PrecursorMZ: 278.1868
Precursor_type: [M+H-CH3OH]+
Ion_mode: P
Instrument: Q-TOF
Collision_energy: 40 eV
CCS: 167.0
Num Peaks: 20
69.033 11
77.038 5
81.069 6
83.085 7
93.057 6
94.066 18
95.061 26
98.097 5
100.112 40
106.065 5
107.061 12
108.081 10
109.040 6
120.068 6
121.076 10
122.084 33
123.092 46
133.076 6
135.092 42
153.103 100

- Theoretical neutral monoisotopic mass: 309.2052
- Which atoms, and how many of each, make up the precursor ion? C15H24N3O2+
- What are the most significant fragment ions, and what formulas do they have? 153.103 C8H13N2O+; 135.092 C8H11N2+; 123.092 C7H11N2+; 122.084 C7H10N2+; 107.061 C6H7N2+; 100.112 C6H14N+; 95.061 C5H7N2+; 94.066 C6H8N+
- formula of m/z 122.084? C7H10N2+
- Loss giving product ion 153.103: C7H11NO
- Anyone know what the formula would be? C16H27N3O3
- rdbe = 5
- Identify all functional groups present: amide; methoxy; pyrazole
- Proposed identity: (2R,3R)-N-(2-ethyl-2-methoxybutyl)-2-(1-methyl-1H-pyrazol-5-yl)oxolane-3-carboxamide
- Give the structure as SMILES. C1(C(=O)NCC(CC)(CC)OC)CCOC1c1ccnn1C
